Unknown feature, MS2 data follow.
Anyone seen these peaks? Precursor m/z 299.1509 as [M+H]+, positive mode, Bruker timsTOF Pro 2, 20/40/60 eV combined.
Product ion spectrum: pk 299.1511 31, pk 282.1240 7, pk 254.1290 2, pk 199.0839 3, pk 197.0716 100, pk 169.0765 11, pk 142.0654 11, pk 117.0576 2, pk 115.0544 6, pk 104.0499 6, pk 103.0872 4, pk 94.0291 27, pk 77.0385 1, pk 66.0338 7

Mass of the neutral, [M+H]+ basis: 299.1509 - 1.0073 = 298.1436 Da
Within 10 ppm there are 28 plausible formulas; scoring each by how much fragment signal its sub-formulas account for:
C16H18N4O2 +2.2 ppm, 99%
C8H22N6O4S +4.4 ppm, 73%
C11H19ClN8 +5.0 ppm, 83%
C9H15FN10O +7.3 ppm, 99%
Result: C16H18N4O2 (+2.2 ppm, RDBE 10). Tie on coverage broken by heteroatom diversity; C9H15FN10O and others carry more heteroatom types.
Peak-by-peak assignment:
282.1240 C16H16N3O2+, loss of ammonia (H3N)
197.0716 C12H9N2O+, loss of C4H10N2O
169.0765 C11H9N2+, loss of C5H10N2O2
94.0291 C5H4NO+, loss of C11H15N3O
66.0338 C4H4N+, loss of C12H15N3O2
Cleaved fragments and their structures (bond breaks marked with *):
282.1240 *C(=O)CN(CC)C(=O)c1cnc(-c2ccccc2)nc1C
197.0716 *C(=O)c1cnc(-c2ccccc2)nc1C
169.0765 *c1cnc(-c2ccccc2)nc1C
Correct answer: CCN(CC(N)=O)C(=O)c1cnc(-c2ccccc2)nc1C with formula C16H18N4O2
